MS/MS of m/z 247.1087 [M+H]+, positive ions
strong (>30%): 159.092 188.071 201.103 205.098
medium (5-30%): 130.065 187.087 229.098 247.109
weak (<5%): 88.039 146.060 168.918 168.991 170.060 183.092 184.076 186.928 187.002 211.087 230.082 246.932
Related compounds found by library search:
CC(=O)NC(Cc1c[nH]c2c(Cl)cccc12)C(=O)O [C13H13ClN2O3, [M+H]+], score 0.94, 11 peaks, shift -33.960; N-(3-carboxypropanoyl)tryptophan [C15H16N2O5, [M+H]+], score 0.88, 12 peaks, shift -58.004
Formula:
C13H14N2O3
NEUTRAL_LOSSES:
H2O (water) to 229.098; C2H2O (ketene) to 205.098; CH2O2 (formic acid (or H2O + CO)) to 201.103
Which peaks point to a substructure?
159.092 = tryptophan immonium; 130.065 = indolylmethyl (quinolinium)
Please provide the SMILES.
CC(=O)NC(Cc1c[nH]c2ccccc12)C(=O)O
What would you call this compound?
N-Acetyl-L-tryptophan
Which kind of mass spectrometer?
Orbitrap ID-X
CE:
15% (normalized)
